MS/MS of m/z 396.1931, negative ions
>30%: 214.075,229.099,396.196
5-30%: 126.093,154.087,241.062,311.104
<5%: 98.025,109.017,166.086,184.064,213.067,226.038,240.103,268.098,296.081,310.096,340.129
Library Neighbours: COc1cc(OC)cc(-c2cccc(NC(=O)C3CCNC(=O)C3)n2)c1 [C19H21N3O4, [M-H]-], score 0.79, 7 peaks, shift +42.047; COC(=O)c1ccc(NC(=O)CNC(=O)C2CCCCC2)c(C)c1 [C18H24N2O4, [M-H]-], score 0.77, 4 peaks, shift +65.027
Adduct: [M-H]-
Formula: C22H27N3O4
Fragments: 340.129 C18H18N3O4-, 311.104 C17H15N2O4-, 268.098 C16H14NO3-, 241.062 C13H9N2O3-, 229.099 C13H13N2O2-, 214.075 C12H10N2O2-, 154.087 C8H12NO2-, 126.093 C7H12NO-
Neutral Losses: C4H8 (butene) to 340.129
Smiles: COc1cc(OC)cc(-c2cccc(NC(=O)C3CC(=O)N(C(C)(C)C)C3)n2)c1
Name: 1-tert-butyl-N-[6-(3,5-dimethoxyphenyl)pyridin-2-yl]-5-oxopyrrolidine-3-carboxamide
Instrument: Bruker timsTOF Pro 2
Collision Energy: 40 eV
Ccs: 209.4
